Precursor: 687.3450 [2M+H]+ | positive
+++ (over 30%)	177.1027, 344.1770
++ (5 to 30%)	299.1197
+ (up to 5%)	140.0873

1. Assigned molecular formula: C19H22FN3O2
2. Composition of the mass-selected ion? C38H45F2N6O4+
3. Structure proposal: c1cc(NCC(=O)N(CC)c2ccc(F)cc2)ccc1C(=O)N(C)C
4. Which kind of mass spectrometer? Bruker timsTOF Pro 2
5. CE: stepped 20/40/60 eV
6. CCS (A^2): 269.6
